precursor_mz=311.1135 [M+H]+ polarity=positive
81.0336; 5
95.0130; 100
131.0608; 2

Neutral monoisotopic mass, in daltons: 310.1066. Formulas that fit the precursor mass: C12H19FO8 (-0.6 ppm), C16H14N4O3 (-1.2 ppm), C13H20F2O4S (+3.8 ppm); 25 CHNOPSFCl formulas within 5 ppm. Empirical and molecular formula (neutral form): C16H14N4O3. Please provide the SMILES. COCc1nc2ccccc2n1Cc1noc(-c2ccco2)n1. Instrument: Orbitrap ID-X. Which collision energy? 60% (normalized).
